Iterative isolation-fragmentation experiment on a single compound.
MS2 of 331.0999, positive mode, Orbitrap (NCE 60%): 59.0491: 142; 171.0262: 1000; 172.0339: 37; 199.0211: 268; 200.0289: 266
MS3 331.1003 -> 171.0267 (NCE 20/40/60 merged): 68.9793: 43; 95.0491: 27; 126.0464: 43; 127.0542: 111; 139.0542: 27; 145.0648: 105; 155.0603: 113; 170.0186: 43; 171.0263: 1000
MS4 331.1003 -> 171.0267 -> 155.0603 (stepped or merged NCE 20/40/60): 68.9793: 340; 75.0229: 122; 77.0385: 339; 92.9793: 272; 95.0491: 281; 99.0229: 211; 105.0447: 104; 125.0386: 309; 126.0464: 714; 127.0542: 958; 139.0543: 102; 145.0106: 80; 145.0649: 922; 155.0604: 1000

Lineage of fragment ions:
C18H19O4S+ -(C7H12O4)-> C11H7S+
Precursor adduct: [M+H]+. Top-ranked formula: C18H18O4S. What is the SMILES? CCOC(=O)C(C)(C)Oc1cccc2c3ccccc3[s+]([O-])c12. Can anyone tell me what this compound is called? ethyl 2-methyl-2-[(5-oxidodibenzo[b,d]thien-4-yl)oxy]propanoate.
